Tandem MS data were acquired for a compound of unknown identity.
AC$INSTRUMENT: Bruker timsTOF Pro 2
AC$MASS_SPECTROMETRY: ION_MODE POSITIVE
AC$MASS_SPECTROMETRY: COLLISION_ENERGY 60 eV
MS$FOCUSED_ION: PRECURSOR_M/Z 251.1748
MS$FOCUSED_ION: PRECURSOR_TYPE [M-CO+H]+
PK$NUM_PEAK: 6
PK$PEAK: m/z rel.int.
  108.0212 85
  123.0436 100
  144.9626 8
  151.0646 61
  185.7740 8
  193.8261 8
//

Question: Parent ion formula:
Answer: C14H23N2O2+
Question: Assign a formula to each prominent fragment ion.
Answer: 151.0646 C8H9NO2+, 123.0436 C7H7O2+, 108.0212 C6H4O2+
Question: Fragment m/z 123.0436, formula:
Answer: C7H7O2+
Question: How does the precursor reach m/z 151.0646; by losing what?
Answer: C6H14N
Question: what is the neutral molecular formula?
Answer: C15H22N2O3
Question: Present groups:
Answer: amide, lactam, piperazine, furan
Question: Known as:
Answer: 4-(2-ethylfuran-3-carbonyl)-3-(2-methylpropyl)piperazin-2-one
Question: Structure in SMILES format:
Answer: CCc1occc1C(=O)N1CCNC(=O)C1CC(C)C
